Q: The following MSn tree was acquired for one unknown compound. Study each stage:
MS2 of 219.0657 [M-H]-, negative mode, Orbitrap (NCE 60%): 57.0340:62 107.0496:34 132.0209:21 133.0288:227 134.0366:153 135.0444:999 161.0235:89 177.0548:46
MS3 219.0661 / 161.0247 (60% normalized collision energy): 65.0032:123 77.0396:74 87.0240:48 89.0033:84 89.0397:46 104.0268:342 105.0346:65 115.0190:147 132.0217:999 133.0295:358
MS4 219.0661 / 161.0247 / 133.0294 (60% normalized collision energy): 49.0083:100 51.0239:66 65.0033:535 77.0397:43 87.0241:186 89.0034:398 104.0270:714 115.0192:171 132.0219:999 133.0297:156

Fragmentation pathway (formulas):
C12H11O4-, minus C3H6O gives C9H5O3-, minus CO gives C8H5O2-
1. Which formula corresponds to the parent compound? C12H12O4
2. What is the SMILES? CC(=O)C=C(O)C=Cc1ccc(O)c(O)c1
3. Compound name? hispolon
4. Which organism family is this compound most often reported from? Hymenochaetaceae
